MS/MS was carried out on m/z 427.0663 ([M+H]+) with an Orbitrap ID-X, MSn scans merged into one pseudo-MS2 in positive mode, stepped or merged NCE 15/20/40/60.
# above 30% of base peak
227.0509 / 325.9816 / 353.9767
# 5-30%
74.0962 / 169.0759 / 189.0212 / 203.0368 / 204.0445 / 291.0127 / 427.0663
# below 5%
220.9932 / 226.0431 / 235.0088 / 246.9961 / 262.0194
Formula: C17H19ClN4O3S2
Fragments: 353.9767 C13H9ClN3O3S2+, 325.9816 C12H9ClN3O2S2+, 262.0194 C12H9ClN3S+, 189.0212 C10H6ClN2+, 74.0962 C4H12N+
Smiles: CCN(CC)C(=O)CSc1ncc2c(n1)-c1cc(Cl)ccc1N(C)S2(=O)=O
